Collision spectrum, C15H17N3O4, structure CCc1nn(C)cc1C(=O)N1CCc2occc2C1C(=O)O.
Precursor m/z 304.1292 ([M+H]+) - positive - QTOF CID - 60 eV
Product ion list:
- dominant, over 30%: 82.029 [C4H4NO+]; 109.076 [C6H9N2+]; 137.071 [C7H9N2O+]
- intermediate, 5 to 30%: 77.039 [C6H5+]; 80.050 [C5H6N+]; 82.065 [C5H8N+]; 83.060 [C4H7N2+]; 92.049 [C6H6N+]; 95.049 [C6H7O+]; 95.060 [C5H7N2+]; 122.061 [C7H8NO+]; 123.092
